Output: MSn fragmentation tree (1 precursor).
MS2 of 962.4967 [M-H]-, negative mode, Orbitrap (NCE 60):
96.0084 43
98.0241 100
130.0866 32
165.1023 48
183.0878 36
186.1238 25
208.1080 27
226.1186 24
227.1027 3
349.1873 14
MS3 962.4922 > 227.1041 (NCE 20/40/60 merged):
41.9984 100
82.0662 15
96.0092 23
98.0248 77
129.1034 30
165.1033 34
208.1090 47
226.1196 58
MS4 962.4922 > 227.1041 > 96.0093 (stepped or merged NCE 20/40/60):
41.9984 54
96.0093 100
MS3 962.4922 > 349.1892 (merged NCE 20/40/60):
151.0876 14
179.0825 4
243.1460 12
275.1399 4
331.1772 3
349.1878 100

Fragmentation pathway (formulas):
C43H68N11O14- -(C33H53N9O10)-> C10H15N2O4-
FORMULA: C43H69N11O14
SMILES: CC(C)CC(NC(=O)C(CC(N)=O)NC(=O)C(CC(C)C)NC(=O)C(CC(N)=O)NC(=O)C(C)NC(=O)CNC(=O)C(CO)NC(=O)C(CC(C)C)NC(=O)C(N)Cc1ccc(O)cc1)C(=O)O
NAME: Carcinoembryonic Antigen CEA
